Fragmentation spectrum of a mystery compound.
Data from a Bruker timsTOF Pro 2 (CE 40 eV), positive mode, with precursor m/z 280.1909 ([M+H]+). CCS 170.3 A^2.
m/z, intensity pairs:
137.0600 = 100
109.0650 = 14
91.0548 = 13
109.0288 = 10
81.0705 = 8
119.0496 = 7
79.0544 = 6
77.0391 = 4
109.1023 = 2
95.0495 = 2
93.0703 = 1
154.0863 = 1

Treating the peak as [M+H]+ leaves a neutral of 280.1909 - 1.0073 = 279.1836 Da.
The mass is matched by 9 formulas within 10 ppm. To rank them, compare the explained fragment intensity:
C16H25NO3 +0.6 ppm, 99%
C14H22FN5 -8.2 ppm, 19%
C10H26N5O2P +4.3 ppm, 8%
C14H27F2NS +1.4 ppm, 5%
Discriminating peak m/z 137.0600: C16H25NO3 explains as C8H9O2+; C14H22FN5 has no candidate.
With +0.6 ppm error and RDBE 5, C16H25NO3 fits the fragments better than the alternatives.
Can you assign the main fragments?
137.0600 C8H9O2+, loss of C8H17NO
119.0496 C8H7O+, loss of C8H19NO2
109.0650 C7H9O+, loss of C9H17NO2
109.0288 C6H5O2+, loss of C10H21NO
91.0548 C7H7+, loss of C9H19NO3
81.0705 C6H9+, loss of C10H17NO3
79.0544 C6H7+, loss of C10H19NO3
77.0391 C6H5+, loss of C10H21NO3
Bond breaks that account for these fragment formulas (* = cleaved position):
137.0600 *C(=O)c1occc1C(C)C
109.0650 *c1occc1C(C)C
81.0705 *CCCC(*)(C)C
Spectrum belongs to N-[(1-hydroxy-2,2-dimethylcyclopentyl)methyl]-3-(propan-2-yl)furan-2-carboxamide (C16H25NO3); structure given as CC(C)c1ccoc1C(=O)NCC1(O)CCCC1(C)C.
